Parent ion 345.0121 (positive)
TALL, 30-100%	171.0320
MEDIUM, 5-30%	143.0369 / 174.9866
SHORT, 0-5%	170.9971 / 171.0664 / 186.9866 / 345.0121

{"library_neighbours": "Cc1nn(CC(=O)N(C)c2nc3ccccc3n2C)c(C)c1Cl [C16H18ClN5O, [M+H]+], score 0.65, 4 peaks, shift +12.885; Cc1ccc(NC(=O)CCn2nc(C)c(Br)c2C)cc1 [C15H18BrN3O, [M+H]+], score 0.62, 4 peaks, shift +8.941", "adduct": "[M+H]+", "formula": "C12H14BrClN4O", "precursor_ion": "C12H15BrClN4O+", "smiles": "Cc1nn(CC(=O)n2nc(C)c(Br)c2C)c(C)c1Cl", "instrument": "Orbitrap ID-X", "collision_energy": "20% (normalized)"}
